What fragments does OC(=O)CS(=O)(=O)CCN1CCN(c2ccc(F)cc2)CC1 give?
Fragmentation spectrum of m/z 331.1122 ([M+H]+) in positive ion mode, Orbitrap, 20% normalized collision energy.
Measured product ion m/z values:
>30% | 331.112
5-30% | 193.114 287.123 181.114
<5% | 313.102
